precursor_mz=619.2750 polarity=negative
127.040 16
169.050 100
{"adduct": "[M+HCOO]-", "formula": "C31H42O10", "precursor_ion": "C32H43O12-", "np_class": "Terpenoids > Steroids", "name": "Asclepin", "smiles": "C12(C=O)CC3OC4(O)C(OC(C)=O)CC(C)OC4OC3CC1CCC1C2CCC2(C)C(C3=CC(=O)OC3)CCC12O", "main_family": "Apocynaceae", "instrument": "Orbitrap ID-X", "collision_energy": "15% (normalized)"}
